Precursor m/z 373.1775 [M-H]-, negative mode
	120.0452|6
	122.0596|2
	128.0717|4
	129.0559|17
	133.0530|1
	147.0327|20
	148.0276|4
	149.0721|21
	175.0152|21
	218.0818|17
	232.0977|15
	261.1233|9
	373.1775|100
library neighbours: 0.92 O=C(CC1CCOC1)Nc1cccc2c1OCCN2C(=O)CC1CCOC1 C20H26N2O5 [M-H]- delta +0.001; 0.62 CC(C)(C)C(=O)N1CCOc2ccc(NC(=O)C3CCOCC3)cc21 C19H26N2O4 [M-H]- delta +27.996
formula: C20H26N2O5
groups: amide, benzene ring
smiles: O=C(Nc1cccc2c1OCCN2C(=O)C1CCOCC1)C1CCOCC1
instrument: Bruker timsTOF Pro 2
collision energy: stepped 20/40/60 eV
ccs: 196.2
